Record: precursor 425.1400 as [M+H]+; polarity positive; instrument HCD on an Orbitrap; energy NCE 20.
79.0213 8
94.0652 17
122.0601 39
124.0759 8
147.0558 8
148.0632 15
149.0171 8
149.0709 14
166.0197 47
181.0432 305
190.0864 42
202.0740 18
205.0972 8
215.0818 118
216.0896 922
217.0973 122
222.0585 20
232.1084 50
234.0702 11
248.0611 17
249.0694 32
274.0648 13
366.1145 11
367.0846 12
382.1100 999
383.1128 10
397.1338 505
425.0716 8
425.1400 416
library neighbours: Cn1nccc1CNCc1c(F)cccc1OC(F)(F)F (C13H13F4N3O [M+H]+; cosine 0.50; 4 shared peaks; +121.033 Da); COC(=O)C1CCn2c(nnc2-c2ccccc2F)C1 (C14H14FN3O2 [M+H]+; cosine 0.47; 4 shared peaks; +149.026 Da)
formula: C20H20N6O3S
class: Organoheterocyclic compounds > Azoles > Triazoles
smiles: COc1cc(OC)cc(-n2nnc(-c3nsc(Nc4ccccc4OC)n3)c2C)c1
